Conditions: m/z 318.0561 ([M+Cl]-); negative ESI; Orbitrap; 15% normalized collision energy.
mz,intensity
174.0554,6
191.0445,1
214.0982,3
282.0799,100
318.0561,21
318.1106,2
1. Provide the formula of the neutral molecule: C13H17NO4S
2. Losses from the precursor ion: ClH (hydrogen chloride) to 282.0799
3. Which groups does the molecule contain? amide; sulfone; alcohol; benzene ring
4. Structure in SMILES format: CC(C(=O)NC1c2ccccc2CC1O)S(C)(=O)=O
5. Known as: N-[(1S,2R)-2-hydroxy-2,3-dihydro-1H-inden-1-yl]-2-methanesulfonylpropanamide
